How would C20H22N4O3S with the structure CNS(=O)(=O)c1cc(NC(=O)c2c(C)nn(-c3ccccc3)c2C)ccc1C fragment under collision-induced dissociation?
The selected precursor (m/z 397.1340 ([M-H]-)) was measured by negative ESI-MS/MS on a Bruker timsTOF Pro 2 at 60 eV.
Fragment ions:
303.138 11 C19H17N3O-
286.100 10 C18H12N3O-
225.034 7 C9H9N2O3S-
182.028 10 C8H8NO2S-
171.093 73 C11H11N2-
169.077 16 C11H9N2-
169.020 6
161.073 15
156.069 5
155.061 11
148.040 5
130.066 27
116.051 9 C8H6N-
104.051 20 C7H6N-
103.042 5
95.062 100 C5H7N2-
93.997 48 CH4NO2S-
92.050 4
64.971 22 HO2S-
63.963 8 O2S-
